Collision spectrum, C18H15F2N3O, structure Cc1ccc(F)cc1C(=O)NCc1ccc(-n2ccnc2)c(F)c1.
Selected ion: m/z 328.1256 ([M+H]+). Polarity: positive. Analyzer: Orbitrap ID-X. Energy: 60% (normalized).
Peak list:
{"mass_to_charge": [176.0745,148.0556,175.0667,137.0397,156.0681,190.0775,109.0447,155.0603,163.0666,328.1256,162.0588,149.0635],
 "ab": [100,46,37,12,10,6,6,4,4,3,3,3],
 "assignment": ["C10H9FN2+","C9H7FN+","C10H8FN2+","C8H6FO+","C10H8N2+","C10H9FN3+","C7H6F+","C10H7N2+","C9H8FN2+","C18H16F2N3O+","C9H7FN2+","C9H8FN+"]}
